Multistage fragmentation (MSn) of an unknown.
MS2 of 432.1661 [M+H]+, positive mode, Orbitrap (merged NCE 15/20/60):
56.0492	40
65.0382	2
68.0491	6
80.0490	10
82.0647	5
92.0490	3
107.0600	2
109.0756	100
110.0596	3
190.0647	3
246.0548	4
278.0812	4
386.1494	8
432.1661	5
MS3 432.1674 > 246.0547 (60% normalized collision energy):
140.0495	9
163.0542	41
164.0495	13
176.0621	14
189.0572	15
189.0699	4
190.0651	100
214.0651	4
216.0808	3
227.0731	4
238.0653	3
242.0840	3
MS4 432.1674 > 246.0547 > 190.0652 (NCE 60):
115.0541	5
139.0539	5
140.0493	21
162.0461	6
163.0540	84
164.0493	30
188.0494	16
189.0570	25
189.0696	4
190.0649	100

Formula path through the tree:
C23H22N5O4+ -(C7H14N4O2)-> C16H8NO2+ -(C2O2)-> C14H8N+
1. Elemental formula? C23H21N5O4
2. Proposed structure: COC(=O)c1cccc(C#Cc2cccc(NC(=O)N3CCn4nnc(CO)c4C3)c2)c1
